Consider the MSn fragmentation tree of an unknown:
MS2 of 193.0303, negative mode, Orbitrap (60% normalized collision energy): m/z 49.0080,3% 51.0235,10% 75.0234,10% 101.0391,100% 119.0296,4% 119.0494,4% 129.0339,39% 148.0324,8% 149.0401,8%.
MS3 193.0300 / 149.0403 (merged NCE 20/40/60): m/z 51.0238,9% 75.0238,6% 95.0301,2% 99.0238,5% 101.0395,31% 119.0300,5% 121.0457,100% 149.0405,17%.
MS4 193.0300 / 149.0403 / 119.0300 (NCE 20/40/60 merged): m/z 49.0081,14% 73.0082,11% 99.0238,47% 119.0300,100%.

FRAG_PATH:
C10H6FO3-, minus CO2 gives C9H6FO-, minus CH2O gives C8H4F-
1. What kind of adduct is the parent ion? [M-H]-
2. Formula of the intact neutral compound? C10H7FO3
3. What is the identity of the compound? 2-(6-fluoro-1-benzofuran-3-yl)acetic acid
4. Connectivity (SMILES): O=C(O)Cc1coc2cc(F)ccc12
